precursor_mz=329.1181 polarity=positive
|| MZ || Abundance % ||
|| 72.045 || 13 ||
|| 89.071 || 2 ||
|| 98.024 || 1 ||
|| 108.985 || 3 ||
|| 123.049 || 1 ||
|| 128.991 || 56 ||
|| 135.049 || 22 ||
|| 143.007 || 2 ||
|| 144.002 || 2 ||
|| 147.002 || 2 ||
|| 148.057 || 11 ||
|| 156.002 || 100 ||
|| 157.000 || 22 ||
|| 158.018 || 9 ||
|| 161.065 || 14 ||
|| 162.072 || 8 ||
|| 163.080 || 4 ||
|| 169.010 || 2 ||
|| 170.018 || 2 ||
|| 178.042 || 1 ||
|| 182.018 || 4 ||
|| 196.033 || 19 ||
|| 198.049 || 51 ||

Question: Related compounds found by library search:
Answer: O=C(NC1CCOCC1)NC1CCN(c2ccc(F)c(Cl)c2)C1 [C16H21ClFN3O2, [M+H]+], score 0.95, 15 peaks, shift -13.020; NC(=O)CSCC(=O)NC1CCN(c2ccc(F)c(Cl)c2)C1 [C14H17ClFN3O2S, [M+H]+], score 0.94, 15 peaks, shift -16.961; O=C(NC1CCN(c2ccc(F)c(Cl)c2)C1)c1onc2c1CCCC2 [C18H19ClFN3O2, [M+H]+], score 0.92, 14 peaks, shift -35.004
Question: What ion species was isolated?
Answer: [M+H]+
Question: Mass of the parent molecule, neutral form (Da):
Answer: 328.1102
Question: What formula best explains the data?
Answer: C14H18ClFN4O2
Question: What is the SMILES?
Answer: NC(=O)CCNC(=O)NC1CCN(c2ccc(F)c(Cl)c2)C1
Question: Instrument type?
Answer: Bruker timsTOF Pro 2
Question: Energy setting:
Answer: 60 eV
Question: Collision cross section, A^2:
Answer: 175.5
